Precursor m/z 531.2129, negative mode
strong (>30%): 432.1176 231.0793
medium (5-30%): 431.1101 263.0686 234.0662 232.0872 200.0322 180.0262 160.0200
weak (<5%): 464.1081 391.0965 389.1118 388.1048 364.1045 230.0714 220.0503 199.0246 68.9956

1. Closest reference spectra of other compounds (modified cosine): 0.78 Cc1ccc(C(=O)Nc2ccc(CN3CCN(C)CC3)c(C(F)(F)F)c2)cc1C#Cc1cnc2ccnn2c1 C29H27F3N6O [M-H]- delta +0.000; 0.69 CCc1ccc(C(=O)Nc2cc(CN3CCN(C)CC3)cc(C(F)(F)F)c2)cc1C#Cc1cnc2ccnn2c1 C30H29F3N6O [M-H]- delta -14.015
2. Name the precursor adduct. [M-H]-
3. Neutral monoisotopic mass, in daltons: 532.2198
4. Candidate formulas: C29H27F3N6O (+0.6 ppm), C29H35F2O5P (+2.2 ppm), C23H37N2O10P (+3.0 ppm), C22H38FN6O2PS2 (-3.3 ppm), C16H37F4N6O5PS (-3.4 ppm); 204 CHNOPSFCl formulas within 5 ppm
5. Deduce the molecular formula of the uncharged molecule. C29H27F3N6O
6. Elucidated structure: Cc1ccc(C(=O)Nc2ccc(CN3CCN(C)CC3)c(C(F)(F)F)c2)cc1C#Cc1cnc2[nH]ncc2c1
7. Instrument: Orbitrap ID-X
8. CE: NCE 60%
